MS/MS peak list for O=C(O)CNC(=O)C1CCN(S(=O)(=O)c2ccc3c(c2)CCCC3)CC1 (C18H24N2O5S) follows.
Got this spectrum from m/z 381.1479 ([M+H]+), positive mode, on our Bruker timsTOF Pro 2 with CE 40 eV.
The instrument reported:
BEGIN PEAKS
82.0654 / 0.07 C5H8N+
91.0546 / 0.11 C7H7+
131.0862 / 1.00 C10H11+
159.0925 / 0.14
195.0482 / 0.98 C10H11O2S+
224.0745 / 0.22 C11H14NO2S+
278.1218 / 0.15 C15H20NO2S+
306.1168 / 0.07 C16H20NO3S+
END PEAKS
CCS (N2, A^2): 188.4
